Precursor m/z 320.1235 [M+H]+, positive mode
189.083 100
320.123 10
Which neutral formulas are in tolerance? C16H18FN3OS (+2.4 ppm), C10H21Cl2F2N5 (+6.3 ppm), C8H17ClF3N7O (+8.5 ppm); 48 CHNOPSFCl formulas within 10 ppm
Best-fit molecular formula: C16H18FN3OS
What's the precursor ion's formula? C16H19FN3OS+
Peak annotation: 189.083 C11H10FN2+
Degree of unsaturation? 9
Functional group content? amide, aniline nitrogen, nitrile, thioether, benzene ring, pyrrolidine, aryl fluoride
Give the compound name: 2-fluoro-6-[2-(thiomorpholine-4-carbonyl)pyrrolidin-1-yl]benzonitrile
Molecular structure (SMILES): N#Cc1c(F)cccc1N1CCCC1C(=O)N1CCSCC1
MS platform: Bruker timsTOF Pro 2
Energy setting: 20 eV
Collision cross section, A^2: 170.5
